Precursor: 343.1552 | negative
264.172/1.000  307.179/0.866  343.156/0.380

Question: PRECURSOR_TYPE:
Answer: [M+Cl]-
Question: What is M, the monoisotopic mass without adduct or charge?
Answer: 308.1848
Question: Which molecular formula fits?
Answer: C15H24N4O3
Question: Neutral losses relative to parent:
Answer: ClH (hydrogen chloride) to 307.179
Question: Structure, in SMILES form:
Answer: CC(C)(C)n1cc(CNC(=O)NCC2CCC2)c(=O)[nH]c1=O
Question: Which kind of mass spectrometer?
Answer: Orbitrap ID-X
Question: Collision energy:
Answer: 20% (normalized)
